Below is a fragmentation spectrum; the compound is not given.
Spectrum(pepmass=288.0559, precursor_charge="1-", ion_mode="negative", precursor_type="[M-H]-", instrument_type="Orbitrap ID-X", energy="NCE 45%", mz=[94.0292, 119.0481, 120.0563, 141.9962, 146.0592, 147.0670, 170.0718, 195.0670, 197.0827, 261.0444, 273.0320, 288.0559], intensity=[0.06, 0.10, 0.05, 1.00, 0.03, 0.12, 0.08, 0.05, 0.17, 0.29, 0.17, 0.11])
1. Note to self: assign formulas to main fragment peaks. 273.0320 C11H7N5O2S-; 147.0670 C7H7N4-; 146.0592 C7H6N4-; 141.9962 C5H4NO2S-; 120.0563 C6H6N3-; 119.0481 C6H5N3-
2. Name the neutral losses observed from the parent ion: CH3 (a methyl radical) to 273.0320
3. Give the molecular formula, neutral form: C12H11N5O2S
4. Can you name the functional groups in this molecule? aniline nitrogen, sulfonamide, pyridine, pyrazole, pyrimidine
5. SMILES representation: Cc1cnn2cc(NS(=O)(=O)c3cccnc3)cnc12
